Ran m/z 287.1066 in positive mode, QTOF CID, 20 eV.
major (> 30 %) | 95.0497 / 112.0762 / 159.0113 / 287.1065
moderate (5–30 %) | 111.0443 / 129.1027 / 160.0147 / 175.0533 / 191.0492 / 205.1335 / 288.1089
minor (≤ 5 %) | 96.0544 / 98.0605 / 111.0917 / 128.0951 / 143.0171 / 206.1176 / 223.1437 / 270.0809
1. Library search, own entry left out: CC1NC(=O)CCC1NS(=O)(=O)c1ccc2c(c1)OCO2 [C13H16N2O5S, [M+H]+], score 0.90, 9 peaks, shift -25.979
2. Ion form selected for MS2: [M+H]+
3. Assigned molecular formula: C12H18N2O4S
4. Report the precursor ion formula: C12H19N2O4S+
5. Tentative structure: Cc1cc(S(=O)(=O)NCC2(C)CCC(=O)N2)c(C)o1
